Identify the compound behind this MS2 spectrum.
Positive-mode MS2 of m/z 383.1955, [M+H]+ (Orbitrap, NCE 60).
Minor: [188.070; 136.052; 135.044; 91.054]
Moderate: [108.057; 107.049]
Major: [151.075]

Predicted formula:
C22H26N2O4
Report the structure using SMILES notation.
CCN(Cc1ccc(OC)c(OC)c1)C(=O)c1ccc2c(c1)CCCC(=O)N2
